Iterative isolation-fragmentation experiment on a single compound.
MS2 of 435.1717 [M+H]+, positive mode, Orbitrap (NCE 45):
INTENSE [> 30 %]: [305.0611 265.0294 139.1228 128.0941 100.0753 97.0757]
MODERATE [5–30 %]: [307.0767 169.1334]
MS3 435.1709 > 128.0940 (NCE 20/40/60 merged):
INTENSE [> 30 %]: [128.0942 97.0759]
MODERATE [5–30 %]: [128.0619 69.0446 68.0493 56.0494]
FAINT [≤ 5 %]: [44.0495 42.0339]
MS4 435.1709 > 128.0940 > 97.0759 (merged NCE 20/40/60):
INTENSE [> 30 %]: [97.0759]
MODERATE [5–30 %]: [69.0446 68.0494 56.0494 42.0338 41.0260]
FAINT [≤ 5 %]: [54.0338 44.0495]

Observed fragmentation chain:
C23H26F3N2OS+ -(C17H14F3S)-> C6H12N2O+ -(CH3O)-> C5H9N2+
Q: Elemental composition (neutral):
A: C23H25F3N2OS
Q: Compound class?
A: Organoheterocyclic compounds > Benzothiopyrans > 1-benzothiopyrans
Q: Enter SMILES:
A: OCCN1CCN(CCC=C2c3ccccc3Sc3ccc(C(F)(F)F)cc32)CC1
Q: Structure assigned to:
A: Flupenthixol
